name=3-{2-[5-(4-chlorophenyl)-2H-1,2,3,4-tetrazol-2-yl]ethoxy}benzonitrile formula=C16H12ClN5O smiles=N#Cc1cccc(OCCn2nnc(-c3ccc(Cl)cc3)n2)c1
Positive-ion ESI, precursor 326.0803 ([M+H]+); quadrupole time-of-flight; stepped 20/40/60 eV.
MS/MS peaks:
326.080 100
146.060 89
102.034 59
91.054 56
118.065 48
116.050 40
181.028 37
138.011 30
117.057 22
128.050 16
119.050 12
